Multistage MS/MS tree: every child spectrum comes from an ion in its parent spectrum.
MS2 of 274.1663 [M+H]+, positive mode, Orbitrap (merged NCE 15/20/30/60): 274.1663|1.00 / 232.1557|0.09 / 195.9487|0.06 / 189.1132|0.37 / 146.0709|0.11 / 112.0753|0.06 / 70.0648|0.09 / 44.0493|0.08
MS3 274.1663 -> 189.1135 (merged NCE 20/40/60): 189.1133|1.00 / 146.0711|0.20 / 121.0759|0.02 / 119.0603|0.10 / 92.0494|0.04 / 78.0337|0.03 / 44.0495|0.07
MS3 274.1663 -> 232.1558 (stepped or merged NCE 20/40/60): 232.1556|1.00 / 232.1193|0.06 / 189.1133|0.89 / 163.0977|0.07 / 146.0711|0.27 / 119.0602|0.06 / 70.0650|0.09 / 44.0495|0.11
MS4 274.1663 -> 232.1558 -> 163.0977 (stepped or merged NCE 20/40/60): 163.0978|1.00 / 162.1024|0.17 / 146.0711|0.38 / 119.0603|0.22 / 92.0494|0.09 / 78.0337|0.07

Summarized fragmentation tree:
C14H20N5O+ -(C4H7NO)-> C10H13N4+
C14H20N5O+ -(C2H2O)-> C12H18N5+ -(C4H7N)-> C8H11N4+
- Empirical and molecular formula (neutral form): C14H19N5O
- Top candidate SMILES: [nH]1c(C)c(C)c2c(N3CCN(C(C)=O)CC3)ncnc12
